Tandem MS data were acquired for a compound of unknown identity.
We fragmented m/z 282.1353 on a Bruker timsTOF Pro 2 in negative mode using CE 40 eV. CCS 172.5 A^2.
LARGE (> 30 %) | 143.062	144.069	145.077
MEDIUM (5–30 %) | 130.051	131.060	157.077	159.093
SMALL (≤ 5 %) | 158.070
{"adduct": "[M-H]-", "formula": "C15H17N5O", "name": "2-(2-ethyl-1H-1,3-benzodiazol-1-yl)-N-(1-methyl-1H-pyrazol-4-yl)acetamide", "smiles": "c1cccc2nc(CC)n(CC(=O)Nc3cnn(C)c3)c12"}
